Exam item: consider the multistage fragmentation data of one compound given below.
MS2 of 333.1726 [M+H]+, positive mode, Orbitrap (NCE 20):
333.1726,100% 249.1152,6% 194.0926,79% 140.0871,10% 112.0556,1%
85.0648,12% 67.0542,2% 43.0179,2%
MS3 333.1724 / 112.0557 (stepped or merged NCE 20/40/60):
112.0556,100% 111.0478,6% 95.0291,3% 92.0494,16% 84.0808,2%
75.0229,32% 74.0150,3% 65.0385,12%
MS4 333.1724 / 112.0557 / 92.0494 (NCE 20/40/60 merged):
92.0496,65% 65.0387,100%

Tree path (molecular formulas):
C17H22FN4O2+, minus C11H15N3O2 gives C6H7FN+, minus FH gives C6H6N+
- What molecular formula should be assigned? C17H21FN4O2
- Structure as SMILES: CCc1ccc(NC(=O)Nc2cnn(CC3CCCO3)c2)cc1F
